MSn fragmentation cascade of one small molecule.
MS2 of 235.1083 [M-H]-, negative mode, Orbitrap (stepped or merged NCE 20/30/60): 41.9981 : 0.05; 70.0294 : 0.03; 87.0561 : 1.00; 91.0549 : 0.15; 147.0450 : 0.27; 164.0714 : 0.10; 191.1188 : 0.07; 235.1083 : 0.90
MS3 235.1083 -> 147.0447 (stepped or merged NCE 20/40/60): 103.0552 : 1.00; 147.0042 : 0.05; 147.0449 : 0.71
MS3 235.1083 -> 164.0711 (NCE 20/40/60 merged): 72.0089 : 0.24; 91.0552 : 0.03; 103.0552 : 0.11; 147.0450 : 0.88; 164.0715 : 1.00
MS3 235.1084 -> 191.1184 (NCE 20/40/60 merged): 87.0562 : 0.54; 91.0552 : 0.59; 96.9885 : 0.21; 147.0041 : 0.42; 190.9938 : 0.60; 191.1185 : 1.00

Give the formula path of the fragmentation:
C12H15N2O3- -(C3H8N2O)-> C9H7O2-
C12H15N2O3- -(C3H5NO)-> C9H10NO2-
C12H15N2O3- -(CO2)-> C11H15N2O-
1. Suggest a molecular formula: C12H16N2O3
2. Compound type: Carboxylic acids and derivatives / Amino acids, peptides, and analogues
3. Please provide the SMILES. CC(N)C(=O)NC(Cc1ccccc1)C(=O)O
4. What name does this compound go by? Ala-phe
